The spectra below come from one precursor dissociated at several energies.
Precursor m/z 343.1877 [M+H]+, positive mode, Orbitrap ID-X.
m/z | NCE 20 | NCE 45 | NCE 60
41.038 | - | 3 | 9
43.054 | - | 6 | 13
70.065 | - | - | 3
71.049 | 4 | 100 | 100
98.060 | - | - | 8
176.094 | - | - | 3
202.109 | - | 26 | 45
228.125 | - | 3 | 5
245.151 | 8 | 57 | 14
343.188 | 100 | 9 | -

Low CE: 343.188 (C17H23N6O2+) most intense. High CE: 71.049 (C4H7O+) most intense.
1. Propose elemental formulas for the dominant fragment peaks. 245.151 C12H17N6+; 202.109 C10H12N5+; 71.049 C4H7O+; 43.054 C3H7+
2. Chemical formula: C17H22N6O2
3. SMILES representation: Cc1cnn(-c2cc(N3CCN(C(=O)C4CCCO4)CC3)ncn2)c1
